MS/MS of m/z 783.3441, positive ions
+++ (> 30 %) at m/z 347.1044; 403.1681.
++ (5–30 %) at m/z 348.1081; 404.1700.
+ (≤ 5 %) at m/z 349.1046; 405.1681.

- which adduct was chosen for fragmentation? [2M+Na]+
- MolecularFormula: C19H28N2O4S
- MS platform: Bruker timsTOF Pro 2
- Collision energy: 40 eV
- CCS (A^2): 270.8
